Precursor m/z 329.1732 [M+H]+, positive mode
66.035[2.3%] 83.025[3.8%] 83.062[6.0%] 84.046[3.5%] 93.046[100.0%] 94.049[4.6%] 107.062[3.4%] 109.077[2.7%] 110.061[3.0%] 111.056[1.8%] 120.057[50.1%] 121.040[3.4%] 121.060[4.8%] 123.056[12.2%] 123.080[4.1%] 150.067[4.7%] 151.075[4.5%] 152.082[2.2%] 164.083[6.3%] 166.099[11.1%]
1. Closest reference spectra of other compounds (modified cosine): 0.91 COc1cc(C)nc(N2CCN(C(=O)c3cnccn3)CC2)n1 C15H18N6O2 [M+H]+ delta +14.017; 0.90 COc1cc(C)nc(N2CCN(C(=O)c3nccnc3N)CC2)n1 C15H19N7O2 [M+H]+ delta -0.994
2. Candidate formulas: C16H20N6O2 (+3.5 ppm), C11H21ClN10 (+6.1 ppm), C15H27F3O2S (-7.5 ppm), C11H18F2N10 (-7.5 ppm), C17H25FO5 (-8.2 ppm); 41 CHNOPSFCl formulas within 10 ppm
3. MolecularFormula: C16H20N6O2
4. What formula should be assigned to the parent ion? C16H21N6O2+
5. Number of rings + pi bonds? 10
6. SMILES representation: COc1cc(C)nc(N2CCN(C(=O)c3cnc(C)cn3)CC2)n1
7. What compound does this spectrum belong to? 4-methoxy-6-methyl-2-[4-(5-methylpyrazine-2-carbonyl)piperazin-1-yl]pyrimidine
8. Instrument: Bruker timsTOF Pro 2
9. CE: 60 eV
